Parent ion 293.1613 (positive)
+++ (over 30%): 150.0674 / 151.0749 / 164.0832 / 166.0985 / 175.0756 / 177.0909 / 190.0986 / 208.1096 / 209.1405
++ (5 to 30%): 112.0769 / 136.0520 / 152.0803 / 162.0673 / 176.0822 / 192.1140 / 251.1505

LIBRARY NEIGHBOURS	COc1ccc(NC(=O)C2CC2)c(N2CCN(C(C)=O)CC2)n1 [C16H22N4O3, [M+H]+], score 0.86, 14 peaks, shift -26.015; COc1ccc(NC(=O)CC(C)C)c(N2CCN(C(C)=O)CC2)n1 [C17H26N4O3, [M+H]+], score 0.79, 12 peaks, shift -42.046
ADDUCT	[M+H]+
NEUTRAL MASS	292.1535
FORMULA	C14H20N4O3
SMILES	COc1ccc(NC(C)=O)c(N2CCN(C(C)=O)CC2)n1
INSTRUMENT	Bruker timsTOF Pro 2
COLLISION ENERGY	40 eV
CCS	166.8
